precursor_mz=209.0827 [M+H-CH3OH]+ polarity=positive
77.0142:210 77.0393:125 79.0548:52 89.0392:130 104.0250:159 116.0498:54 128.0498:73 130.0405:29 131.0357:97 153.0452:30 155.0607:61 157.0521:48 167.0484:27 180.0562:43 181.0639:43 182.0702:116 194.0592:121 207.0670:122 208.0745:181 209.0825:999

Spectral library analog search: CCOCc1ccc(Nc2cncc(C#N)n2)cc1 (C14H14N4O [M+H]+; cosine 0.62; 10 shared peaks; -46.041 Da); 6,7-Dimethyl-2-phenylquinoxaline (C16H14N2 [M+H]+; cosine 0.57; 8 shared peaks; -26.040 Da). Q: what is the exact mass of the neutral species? 240.1011. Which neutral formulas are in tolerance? C10H21FOS2 (-0.6 ppm), C13H12N4O (+2.2 ppm), C9H17FO6 (+3.0 ppm), C13H20S2 (+4.1 ppm), C12H17ClN2O (-5.4 ppm); 14 CHNOPSFCl formulas within 10 ppm. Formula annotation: C13H12N4O. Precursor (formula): C12H9N4+. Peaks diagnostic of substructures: 77.0393 = phenyl. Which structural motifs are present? methoxy; aniline nitrogen; nitrile; benzene ring. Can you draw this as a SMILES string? COCc1cccc(Nc2cncc(C#N)n2)c1. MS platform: Bruker timsTOF Pro 2. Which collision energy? 20/40/60 eV combined. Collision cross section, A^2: 143.1.
